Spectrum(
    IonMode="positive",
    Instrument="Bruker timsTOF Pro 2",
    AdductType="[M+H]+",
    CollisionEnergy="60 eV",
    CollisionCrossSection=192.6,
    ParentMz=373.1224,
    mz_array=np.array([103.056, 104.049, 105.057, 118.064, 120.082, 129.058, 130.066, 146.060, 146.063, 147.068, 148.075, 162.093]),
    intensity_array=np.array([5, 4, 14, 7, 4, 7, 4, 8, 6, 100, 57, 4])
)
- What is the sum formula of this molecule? C19H20N2O4S
- 2D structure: COc1ccc2c(c1)CCCN2S(=O)(=O)c1ccc2c(c1)CCC(=O)N2
- Assigned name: 6-[(6-methoxy-1,2,3,4-tetrahydroquinolin-1-yl)sulfonyl]-1,2,3,4-tetrahydroquinolin-2-one
